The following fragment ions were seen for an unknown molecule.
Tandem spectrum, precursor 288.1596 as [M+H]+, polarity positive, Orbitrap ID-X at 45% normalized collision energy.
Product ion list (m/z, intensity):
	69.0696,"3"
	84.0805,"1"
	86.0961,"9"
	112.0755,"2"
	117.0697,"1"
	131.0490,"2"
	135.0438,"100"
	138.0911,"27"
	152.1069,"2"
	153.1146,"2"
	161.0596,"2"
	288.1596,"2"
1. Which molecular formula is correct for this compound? C17H21NO3
2. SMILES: O=C(C=CCCc1ccc2c(c1)OCO2)N1CCCCC1
3. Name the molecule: Piperanine
4. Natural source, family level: Piperaceae
